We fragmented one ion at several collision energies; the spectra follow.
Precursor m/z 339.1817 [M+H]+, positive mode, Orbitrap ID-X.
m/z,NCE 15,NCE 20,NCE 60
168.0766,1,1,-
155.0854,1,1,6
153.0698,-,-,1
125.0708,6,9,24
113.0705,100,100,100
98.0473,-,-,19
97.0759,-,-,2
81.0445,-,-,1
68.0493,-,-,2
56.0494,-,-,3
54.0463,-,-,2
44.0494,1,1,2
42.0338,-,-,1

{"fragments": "125.0708 C6H9N2O+, 113.0705 C5H9N2O+, 98.0473 C4H6N2O+", "formula": "C19H22N4O2", "smiles": "COc1nn(C)cc1CNC(=O)NC(C)c1cccc2ccccc12"}
